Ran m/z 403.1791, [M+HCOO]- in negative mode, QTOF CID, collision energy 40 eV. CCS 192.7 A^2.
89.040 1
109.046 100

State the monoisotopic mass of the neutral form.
358.1805
Which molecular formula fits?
C19H23FN4O2
Give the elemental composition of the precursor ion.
C20H24FN4O4-
Determine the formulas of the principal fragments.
109.046 C7H6F-
Functional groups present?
amide, lactam, benzene ring, imidazole, aryl fluoride
Which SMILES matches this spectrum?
CN1C(=O)CCC(CNC(=O)Cc2cccc(F)c2)C1c1nccn1C
